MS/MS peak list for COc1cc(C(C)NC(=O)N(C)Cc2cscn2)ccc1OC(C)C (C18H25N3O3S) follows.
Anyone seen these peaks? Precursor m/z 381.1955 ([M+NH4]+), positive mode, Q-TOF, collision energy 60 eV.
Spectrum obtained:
- High (>30%): 125.016 [C5H5N2S+]
- Mid (5-30%): 102.092, 127.055 [C10H7+], 128.063 [C10H8+], 129.071 [C10H9+], 130.078 [C10H10+], 141.071 [C11H9+], 149.017, 156.096, 163.032, 165.047
- Low (<5%): 114.092
